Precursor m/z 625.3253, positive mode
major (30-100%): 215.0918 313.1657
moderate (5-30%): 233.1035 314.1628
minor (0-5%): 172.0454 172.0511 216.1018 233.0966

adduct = [2M+H]+
neutral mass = 312.1586
formula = C17H20N4O2
fragments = 313.1657 C17H21N4O2+, 233.1035 C11H13N4O2+, 215.0918 C11H11N4O+
groups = amide, benzene ring, morpholine
smiles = O=C(c1cnn(-c2ccccc2)n1)N1CCOC2CCCCC21
instrument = Bruker timsTOF Pro 2
collision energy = 40 eV
ccs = 246.7
